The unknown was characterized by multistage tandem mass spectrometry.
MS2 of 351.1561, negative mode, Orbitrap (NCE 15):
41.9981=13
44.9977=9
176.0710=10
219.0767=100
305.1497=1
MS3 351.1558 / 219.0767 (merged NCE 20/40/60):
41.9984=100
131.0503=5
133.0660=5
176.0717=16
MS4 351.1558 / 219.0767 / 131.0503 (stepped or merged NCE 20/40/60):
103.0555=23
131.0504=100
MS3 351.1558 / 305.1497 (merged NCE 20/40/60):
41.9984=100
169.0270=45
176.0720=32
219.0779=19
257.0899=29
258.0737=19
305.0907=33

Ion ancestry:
C17H23N2O6-, minus C6H12O3 gives C11H11N2O3-, minus C2H4N2O2 gives C9H7O-
C17H23N2O6-, minus CH2O2 gives C16H21N2O4-
Adduct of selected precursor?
[M+HCOO]-
Molecular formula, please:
C16H22N2O4
Elucidated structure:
NC(=O)C(O)C(Cc1ccccc1)NC(=O)OC1CCCC1
